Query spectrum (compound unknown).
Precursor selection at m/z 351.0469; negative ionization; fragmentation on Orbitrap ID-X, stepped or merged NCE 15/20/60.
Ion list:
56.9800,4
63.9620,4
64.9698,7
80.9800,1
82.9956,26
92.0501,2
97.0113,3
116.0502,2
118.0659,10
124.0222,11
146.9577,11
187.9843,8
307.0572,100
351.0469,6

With [M-H]- as the ion type, we get M = 351.0469 + 1.0073 = 352.0542.
Neutral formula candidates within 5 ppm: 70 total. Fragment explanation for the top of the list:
C10H17ClN6O2S2 -0.3 ppm, 100%
C11H20F3O3PS2 -0.5 ppm, 83%
C12H20ClF3O2S2 -1.0 ppm, 82%
C13H18FO6PS -1.1 ppm, 77%
C15H16N2O4S2 -2.8 ppm, 100%
Parsimony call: C15H16N2O4S2 (-2.8 ppm, RDBE 9) beats C10H17ClN6O2S2, which covers the fragments equally but needs more heteroatom kinds.
My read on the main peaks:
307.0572 C14H15N2O2S2-, loss of carbon dioxide (CO2)
187.9843 C6H6NO2S2-, loss of C9H9NO2
146.9577 C4H3O2S2-, loss of C11H12N2O2
118.0659 C8H8N-, loss of C7H7NO4S2
82.9956 C4H3S-, loss of C11H12N2O4S
64.9698 HO2S-, loss of C15H14N2O2S
63.9620 O2S-, loss of C15H15N2O2S
Product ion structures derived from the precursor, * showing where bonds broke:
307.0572 *c1cc(S(=O)(=O)N2CCN(c3ccccc3)CC2)cs1
146.9577 *c1cc(S(*)(=O)=O)cs1
82.9956 *c1csc(*)c1
With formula C15H16N2O4S2, the structure that explains the spectrum is O=C(O)c1cc(S(=O)(=O)N2CCN(c3ccccc3)CC2)cs1.
